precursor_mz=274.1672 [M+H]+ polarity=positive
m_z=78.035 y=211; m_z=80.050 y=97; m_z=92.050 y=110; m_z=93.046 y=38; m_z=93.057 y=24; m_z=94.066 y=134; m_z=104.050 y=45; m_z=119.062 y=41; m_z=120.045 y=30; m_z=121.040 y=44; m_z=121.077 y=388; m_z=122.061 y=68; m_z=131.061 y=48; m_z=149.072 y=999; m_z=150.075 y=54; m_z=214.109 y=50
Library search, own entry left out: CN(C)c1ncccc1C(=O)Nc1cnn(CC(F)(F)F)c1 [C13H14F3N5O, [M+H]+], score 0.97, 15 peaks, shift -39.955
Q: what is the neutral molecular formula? C14H19N5O
Identify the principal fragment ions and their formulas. 214.109 C11H12N5+; 149.072 C8H9N2O+; 131.061 C8H7N2+; 121.077 C7H9N2+; 94.066 C6H8N+; 92.050 C6H6N+; 80.050 C5H6N+; 78.035 C5H4N+
What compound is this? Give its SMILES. CC(C)n1cc(NC(=O)c2cccnc2N(C)C)cn1
What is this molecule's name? 2-(dimethylamino)-N-[1-(propan-2-yl)-1H-pyrazol-4-yl]pyridine-3-carboxamide
MS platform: Bruker timsTOF Pro 2
Collision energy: 40 eV
Collision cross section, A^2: 171.6
